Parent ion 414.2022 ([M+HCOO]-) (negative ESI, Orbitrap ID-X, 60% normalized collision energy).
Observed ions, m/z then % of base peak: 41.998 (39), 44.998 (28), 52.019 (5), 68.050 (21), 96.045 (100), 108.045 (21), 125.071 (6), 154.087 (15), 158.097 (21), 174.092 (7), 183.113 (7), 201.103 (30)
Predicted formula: C21H27N3O3
SMILES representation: CCc1cccc2c(CC(=O)N3CCC4(CC3)NC(=O)C(CC)O4)c[nH]c12
